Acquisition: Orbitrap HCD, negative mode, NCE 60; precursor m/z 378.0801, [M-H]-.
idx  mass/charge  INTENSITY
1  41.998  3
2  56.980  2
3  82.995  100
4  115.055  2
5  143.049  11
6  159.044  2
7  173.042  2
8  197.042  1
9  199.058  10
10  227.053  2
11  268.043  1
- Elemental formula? C21H17NO4S
- What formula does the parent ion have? C21H16NO4S-
- Can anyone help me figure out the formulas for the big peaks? 199.058 C13H11S-, 82.995 C4H3S-
- Single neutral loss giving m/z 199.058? C8H5NO4
- Any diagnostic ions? 41.998 = cyanate
- Contained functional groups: lactam; ketone; benzene ring; furan; thiophene
- Structure, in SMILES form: Cc1ccc(C(O)=C2C(=O)C(=O)N(Cc3ccco3)C2c2cccs2)cc1
